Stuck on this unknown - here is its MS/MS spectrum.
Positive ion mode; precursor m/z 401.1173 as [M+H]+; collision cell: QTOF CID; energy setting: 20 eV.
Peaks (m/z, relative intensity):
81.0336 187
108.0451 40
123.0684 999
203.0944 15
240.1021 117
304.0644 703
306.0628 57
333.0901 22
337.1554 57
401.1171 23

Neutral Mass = 400.1093
Formula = C20H20N2O5S
Groups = amide; methoxy; aniline nitrogen; sulfonamide; benzene ring; furan
Smiles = c1(CNC(=O)c2ccc(C)c(S(=O)(=O)Nc3ccccc3OC)c2)ccco1
